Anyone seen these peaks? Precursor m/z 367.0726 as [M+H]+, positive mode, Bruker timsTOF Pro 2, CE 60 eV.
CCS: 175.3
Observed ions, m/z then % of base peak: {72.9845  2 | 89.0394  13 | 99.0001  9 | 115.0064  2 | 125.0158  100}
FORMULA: C16H16Cl2N4O2
SMILES: O=C(Cn1cc(Cl)cn1)N1CCN(Cc2ccc(Cl)cc2)C(=O)C1
NAME: 4-[2-(4-chloro-1H-pyrazol-1-yl)acetyl]-1-[(4-chlorophenyl)methyl]piperazin-2-one
